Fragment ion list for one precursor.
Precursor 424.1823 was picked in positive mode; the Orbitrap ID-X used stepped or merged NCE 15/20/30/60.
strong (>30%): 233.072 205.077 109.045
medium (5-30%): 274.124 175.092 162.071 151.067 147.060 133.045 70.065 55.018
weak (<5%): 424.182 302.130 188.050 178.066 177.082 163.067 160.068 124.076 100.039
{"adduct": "[M+H-H2O]+", "formula": "C24H25F2N3O3", "smiles": "Cc1cc(-c2noc(CCC(=O)N3CCCC3CC(O)c3ccc(F)cc3)n2)ccc1F"}
